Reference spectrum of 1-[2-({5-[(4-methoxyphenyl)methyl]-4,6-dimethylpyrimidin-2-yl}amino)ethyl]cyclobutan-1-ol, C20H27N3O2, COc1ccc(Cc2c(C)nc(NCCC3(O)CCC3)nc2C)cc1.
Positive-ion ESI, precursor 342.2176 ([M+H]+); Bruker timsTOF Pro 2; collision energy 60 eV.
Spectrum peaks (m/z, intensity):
(80.051, 9) "C5H6N+"
(94.066, 7) "C6H8N+"
(107.062, 11) "C6H7N2+"
(121.066, 79) "C8H9O+"
(135.080, 14)
(136.088, 17) "C7H10N3+"
(148.088, 100) "C8H10N3+"
(159.081, 10)
(160.088, 7) "C9H10N3+"
(172.086, 14) "C10H10N3+"
(186.101, 8)
(198.102, 11) "C12H12N3+"
(212.119, 29) "C13H14N3+"
(214.111, 15) "C13H14N2O+"
(240.114, 11) "C14H14N3O+"
(241.122, 25)
(256.145, 45) "C15H18N3O+"
CCS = 188.9
